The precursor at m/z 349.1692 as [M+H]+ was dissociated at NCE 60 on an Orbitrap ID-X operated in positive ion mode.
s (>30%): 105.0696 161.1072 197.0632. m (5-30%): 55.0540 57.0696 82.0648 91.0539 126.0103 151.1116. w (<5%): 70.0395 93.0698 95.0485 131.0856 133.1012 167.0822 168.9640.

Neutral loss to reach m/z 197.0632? C7H12N4. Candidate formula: C17H24N4O2S. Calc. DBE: 8. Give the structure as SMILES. CC(C)(C)c1ccc(S(=O)(=O)N2CCC(n3nccn3)CC2)cc1.
